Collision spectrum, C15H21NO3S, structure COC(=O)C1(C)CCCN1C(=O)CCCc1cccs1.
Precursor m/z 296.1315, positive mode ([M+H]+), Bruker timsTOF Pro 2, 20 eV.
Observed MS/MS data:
#|Peak m/z|I(rel) [%]|ion
1|84.0813|67|C5H10N+
2|97.0112|3|C5H5S+
3|135.0268|2|C8H7S+
4|144.1024|100|C7H14NO2+
5|153.0373|40|C8H9OS+
6|236.1108|27|C13H18NOS+
7|264.1060|4|C14H18NO2S+
8|296.1320|15|C15H22NO3S+
